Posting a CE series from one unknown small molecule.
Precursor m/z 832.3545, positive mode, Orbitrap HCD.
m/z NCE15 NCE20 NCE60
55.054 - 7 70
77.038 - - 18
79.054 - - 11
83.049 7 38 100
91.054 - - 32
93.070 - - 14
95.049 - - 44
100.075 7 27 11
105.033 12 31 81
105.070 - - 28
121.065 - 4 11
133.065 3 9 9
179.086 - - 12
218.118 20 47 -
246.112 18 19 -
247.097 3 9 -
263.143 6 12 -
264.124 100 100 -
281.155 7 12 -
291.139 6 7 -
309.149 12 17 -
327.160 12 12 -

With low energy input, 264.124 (C14H18NO4+) is the prominent product ion; with high energy input, 83.049 (C5H7O+) is.
Ionization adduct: [M+H]+. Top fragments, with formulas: 327.160 C20H23O4+, 309.149 C20H21O3+, 264.124 C14H18NO4+, 246.112 C14H16NO3+, 218.118 C13H16NO2+, 121.065 C8H9O+, 105.070 C8H9+, 105.033 C7H5O+. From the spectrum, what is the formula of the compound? C45H53NO14. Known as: Cephalomannine. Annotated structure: CC=C(C)C(=O)NC(c1ccccc1)C(O)C(=O)OC1CC2(O)C(OC(=O)c3ccccc3)C3C4(OC(C)=O)COC4CC(O)C3(C)C(=O)C(OC(C)=O)C(=C1C)C2(C)C.
